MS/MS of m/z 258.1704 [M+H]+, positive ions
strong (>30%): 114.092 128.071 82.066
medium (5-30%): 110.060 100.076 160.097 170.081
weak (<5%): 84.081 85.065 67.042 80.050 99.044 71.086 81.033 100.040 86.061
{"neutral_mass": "257.1627", "formula": "C13H23NO4", "precursor_ion": "C13H24NO4+", "fragments": "170.081 C8H12NO3+; 160.097 C7H14NO3+; 128.071 C6H10NO2+; 114.092 C6H12NO+; 110.060 C6H8NO+; 100.076 C5H10NO+; 84.081 C5H10N+; 82.066 C5H8N+", "smiles": "COCC1(C(=O)O)CCCN1C(=O)CC(C)(C)C", "instrument": "Bruker timsTOF Pro 2", "collision_energy": "40 eV"}
